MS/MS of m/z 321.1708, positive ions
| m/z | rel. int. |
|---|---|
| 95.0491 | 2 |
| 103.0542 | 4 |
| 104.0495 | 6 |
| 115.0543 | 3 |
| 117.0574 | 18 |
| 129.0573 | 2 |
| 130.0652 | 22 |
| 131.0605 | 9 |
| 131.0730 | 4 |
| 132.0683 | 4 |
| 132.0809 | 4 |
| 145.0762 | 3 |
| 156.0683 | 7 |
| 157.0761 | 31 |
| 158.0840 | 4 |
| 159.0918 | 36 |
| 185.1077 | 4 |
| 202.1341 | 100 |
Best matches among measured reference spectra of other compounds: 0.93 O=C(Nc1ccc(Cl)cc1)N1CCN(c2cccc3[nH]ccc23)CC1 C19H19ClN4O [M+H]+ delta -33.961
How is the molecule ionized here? [M+H]+
Which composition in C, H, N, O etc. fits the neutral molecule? C19H20N4O
Major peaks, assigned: 202.1341 C12H16N3+, 159.0918 C10H11N2+, 157.0761 C10H9N2+, 156.0683 C10H8N2+, 131.0605 C8H7N2+, 130.0652 C9H8N+, 117.0574 C8H7N+, 104.0495 C7H6N+
Annotated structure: O=C(Nc1ccccc1)N1CCN(c2cccc3[nH]ccc23)CC1
Chemical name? iGOT1-01
Instrument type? Orbitrap ID-X, MSn scans merged into one pseudo-MS2
CE: merged NCE 15/20/40/60
